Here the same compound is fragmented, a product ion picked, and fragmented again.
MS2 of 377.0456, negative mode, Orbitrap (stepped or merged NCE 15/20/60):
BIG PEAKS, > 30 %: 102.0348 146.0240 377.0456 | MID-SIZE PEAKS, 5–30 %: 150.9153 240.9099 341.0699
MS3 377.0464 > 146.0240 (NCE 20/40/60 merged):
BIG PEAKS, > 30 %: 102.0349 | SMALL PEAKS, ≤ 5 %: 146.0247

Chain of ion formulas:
C18H15Cl2N2O3- -(C10H11Cl2NO)-> C8H4NO2-
- Anyone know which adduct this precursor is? [M+Cl]-
- Formula: C18H15ClN2O3
- What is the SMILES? N#Cc1ccc(C(=O)OCC(=O)NCCc2ccc(Cl)cc2)cc1
